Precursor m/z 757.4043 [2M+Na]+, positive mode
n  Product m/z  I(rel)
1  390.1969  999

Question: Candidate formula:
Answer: C19H27F2N3O2
Question: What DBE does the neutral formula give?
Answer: 7
Question: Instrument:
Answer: Bruker timsTOF Pro 2
Question: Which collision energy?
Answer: 20 eV
Question: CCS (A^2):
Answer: 281.6
